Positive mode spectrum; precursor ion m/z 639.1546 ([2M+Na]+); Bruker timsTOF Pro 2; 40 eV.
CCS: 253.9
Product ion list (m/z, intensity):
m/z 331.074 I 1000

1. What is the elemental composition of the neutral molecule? C14H16N2O4S
